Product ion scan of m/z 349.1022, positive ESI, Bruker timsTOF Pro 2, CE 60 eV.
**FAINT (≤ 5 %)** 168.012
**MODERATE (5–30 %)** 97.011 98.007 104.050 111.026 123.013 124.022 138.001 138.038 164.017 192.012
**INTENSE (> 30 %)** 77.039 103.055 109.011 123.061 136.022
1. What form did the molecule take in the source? [M+H]+
2. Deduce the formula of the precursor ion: C17H18FN2O3S+
3. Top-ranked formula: C17H17FN2O3S
4. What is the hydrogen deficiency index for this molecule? 10
5. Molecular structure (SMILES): O=C(O)C1CCC(=O)N(CCc2ccccc2F)C1c1cscn1
